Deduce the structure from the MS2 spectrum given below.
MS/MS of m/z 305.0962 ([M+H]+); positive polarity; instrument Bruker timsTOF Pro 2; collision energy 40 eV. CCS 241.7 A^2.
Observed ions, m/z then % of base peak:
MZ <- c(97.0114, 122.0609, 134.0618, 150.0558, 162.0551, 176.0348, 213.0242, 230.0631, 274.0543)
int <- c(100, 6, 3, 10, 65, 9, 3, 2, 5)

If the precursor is [M+H]+, then M = 305.0962 - 1.0073 = 304.0889 Da.
Mass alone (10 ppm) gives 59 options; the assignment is C15H16N2O3S, error +2.5 ppm, RDBE 9.
The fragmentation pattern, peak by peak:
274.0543 C14H12NO3S+, loss of methylamine (CH5N)
213.0242 C12H7NOS+, loss of C3H10NO2
176.0348 C9H6NO3+, loss of C6H11NS
162.0551 C9H8NO2+, loss of C6H9NOS
150.0558 C8H8NO2+, loss of C7H9NOS
122.0609 C7H8NO+, loss of C8H9NO2S
97.0114 C5H5S+, loss of C10H12N2O3
Likely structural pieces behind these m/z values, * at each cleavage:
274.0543 *C(=O)c1cc(OC)ccc1NC(=O)Cc1cccs1
213.0242 *c1ccc(NC(=O)Cc2cccs2)c(*)c1
176.0348 *C(=O)Nc1ccc(OC)cc1C(*)=O
162.0551 *c1ccc(OC)cc1C(=O)NC
These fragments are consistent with 5-methoxy-N-methyl-2-[2-(thiophen-2-yl)acetamido]benzamide, C15H16N2O3S (CNC(=O)c1cc(OC)ccc1NC(=O)Cc1cccs1).
